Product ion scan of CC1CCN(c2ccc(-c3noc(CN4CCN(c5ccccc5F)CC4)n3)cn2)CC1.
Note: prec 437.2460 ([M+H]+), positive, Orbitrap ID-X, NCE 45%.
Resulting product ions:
- Dominant: 202.1340
- Intermediate: 70.0650 [C4H8N+], 132.0557 [C7H6N3+], 150.0714 [C9H9FN+], 193.1137 [C11H14FN2+]
- Minor: 200.1184, 245.1403 [C13H17N4O+], 437.2465 [C24H30FN6O+]
